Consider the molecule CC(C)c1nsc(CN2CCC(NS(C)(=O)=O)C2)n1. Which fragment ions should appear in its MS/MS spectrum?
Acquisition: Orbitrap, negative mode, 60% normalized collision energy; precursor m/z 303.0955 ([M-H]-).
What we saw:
<Mz>57.975 63.962 64.970 78.973 78.985 93.996</Mz>
<rel_int>16 27 10 23 44 100</rel_int>
<ion>"CNS-" "O2S-" "HO2S-" "HNO2S-" "CH3O2S-" "CH4NO2S-"</ion>
